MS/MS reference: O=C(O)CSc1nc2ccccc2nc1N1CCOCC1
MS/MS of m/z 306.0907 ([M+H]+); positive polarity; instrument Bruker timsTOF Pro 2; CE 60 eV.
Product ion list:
DOMINANT, >30%:
102.0343, 129.0451 [C8H5N2+], 131.0605 [C8H7N2+], 170.0718 [C10H8N3+], 188.0287 [C9H6N3S+]
INTERMEDIATE, 5-30%:
118.0529, 143.0606, 144.0626, 145.0750, 157.0763, 158.0734, 160.0095 [C8H4N2S+], 161.0171 [C8H5N2S+], 182.0713 [C11H8N3+], 184.0876 [C11H10N3+], 202.0438 [C10H8N3S+]
CCS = 166.6
